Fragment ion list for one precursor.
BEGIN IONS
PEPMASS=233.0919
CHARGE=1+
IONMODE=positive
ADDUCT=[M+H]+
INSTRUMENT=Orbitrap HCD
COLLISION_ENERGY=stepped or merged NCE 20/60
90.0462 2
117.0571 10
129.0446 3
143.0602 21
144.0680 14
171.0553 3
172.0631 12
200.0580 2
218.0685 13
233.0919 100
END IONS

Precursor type [M+H]+; M(neutral) = 233.0919 - 1.0073 = 232.0846 Da.
Mass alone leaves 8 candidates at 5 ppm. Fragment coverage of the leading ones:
C10H14F2N2S +0.2 ppm, 31%
C12H12N2O3 -0.7 ppm, 100%
C7H13ClN6O +3.0 ppm, 21%
C6H13N6O2P +3.7 ppm, 67%
Best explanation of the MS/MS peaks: C12H12N2O3 (-0.7 ppm, RDBE 8).
What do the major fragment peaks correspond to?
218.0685 C11H10N2O3+, loss of a methyl radical (CH3)
172.0631 C10H8N2O+, loss of C2H5O2
171.0553 C10H7N2O+, loss of C2H6O2
144.0680 C9H8N2+, loss of C3H5O3
143.0602 C9H7N2+, loss of C3H6O3
Here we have 1-(2-methoxy-5-methylphenyl)-1H-imidazole-4-carboxylic acid, C12H12N2O3, whose SMILES is COc1ccc(C)cc1-n1cnc(C(=O)O)c1.
